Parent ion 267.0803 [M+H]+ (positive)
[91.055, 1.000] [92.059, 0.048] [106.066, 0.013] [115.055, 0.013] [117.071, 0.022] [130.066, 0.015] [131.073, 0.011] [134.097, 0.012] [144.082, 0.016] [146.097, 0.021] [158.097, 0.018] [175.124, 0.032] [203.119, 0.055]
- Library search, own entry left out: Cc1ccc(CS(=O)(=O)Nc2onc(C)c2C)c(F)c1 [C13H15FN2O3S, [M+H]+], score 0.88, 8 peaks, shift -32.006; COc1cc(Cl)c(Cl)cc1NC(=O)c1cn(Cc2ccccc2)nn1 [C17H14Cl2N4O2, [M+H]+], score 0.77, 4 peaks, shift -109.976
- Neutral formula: C12H14N2O3S
- Can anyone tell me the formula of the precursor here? C12H15N2O3S+
- Diagnostic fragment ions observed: 91.055 = benzyl/tropylium
- Propose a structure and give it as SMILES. Cc1noc(NS(=O)(=O)Cc2ccccc2)c1C
- Instrument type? Bruker timsTOF Pro 2
- CE: stepped 20/40/60 eV
- Collision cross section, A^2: 157.5
